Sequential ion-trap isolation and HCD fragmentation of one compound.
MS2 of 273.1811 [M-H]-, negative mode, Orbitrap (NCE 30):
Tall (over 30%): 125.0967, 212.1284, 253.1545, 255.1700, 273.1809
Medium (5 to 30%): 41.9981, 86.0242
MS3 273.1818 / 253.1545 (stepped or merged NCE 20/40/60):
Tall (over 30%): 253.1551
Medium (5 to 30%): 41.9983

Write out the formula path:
C13H25N2O4-, minus H4O gives C13H21N2O3-
So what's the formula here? C13H26N2O4. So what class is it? Organonitrogen compounds / Amines. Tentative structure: O=C(CCCCCCCC(=O)NCCO)NCCO. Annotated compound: Adelmidrol.
